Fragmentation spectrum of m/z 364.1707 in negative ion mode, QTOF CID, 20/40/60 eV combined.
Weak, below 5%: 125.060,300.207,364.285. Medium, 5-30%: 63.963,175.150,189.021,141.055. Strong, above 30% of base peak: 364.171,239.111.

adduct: [M-H]-
neutral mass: 365.1773
fragments: 239.111 C13H19O2S-, 189.021 C5H7N3O3S-, 175.150 C13H19-, 63.963 O2S-
formula: C18H27N3O3S
rdbe: 7
smiles: CCCn1c(O)nnc1S(=O)(=O)Cc1c(C)cc(C(C)(C)C)cc1C
name: 5-[(4-tert-butyl-2,6-dimethylphenyl)methanesulfonyl]-4-propyl-4H-1,2,4-triazol-3-ol
